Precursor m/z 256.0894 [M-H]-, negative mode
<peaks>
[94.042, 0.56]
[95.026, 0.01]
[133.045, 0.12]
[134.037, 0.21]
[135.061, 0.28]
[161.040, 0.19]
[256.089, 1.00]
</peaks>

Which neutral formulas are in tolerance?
C14H12FN3O (+0.9 ppm), C16H16ClN (-1.8 ppm), C8H17ClFN3O3 (+9.4 ppm), C9H18F2NO3P (-10.0 ppm); 20 CHNOPSFCl formulas within 10 ppm
What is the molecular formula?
C14H12FN3O
Structure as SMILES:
O=C(Nc1cnccn1)C1CC1c1cccc(F)c1
Name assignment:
2-(3-fluorophenyl)-N-(pyrazin-2-yl)cyclopropane-1-carboxamide
Which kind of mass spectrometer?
Bruker timsTOF Pro 2
CE:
20/40/60 eV combined
Collision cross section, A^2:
162.1
